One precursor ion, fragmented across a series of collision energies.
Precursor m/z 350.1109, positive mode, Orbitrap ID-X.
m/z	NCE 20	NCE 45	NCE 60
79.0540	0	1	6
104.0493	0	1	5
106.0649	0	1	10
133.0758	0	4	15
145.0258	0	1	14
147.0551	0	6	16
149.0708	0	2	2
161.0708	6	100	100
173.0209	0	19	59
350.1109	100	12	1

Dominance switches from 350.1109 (C17H15F3N3O2+) to 161.0708 (C9H9N2O+) across the collision energy range.
Adduct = [M+H]+
Fragments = 173.0209 C8H4F3O+; 161.0708 C9H9N2O+; 147.0551 C8H7N2O+; 145.0258 C7H4F3+; 133.0758 C8H9N2+; 106.0649 C7H8N+
Formula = C17H14F3N3O2
Smiles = Cn1nccc1-c1ccc(CNC(=O)c2ccccc2C(F)(F)F)o1
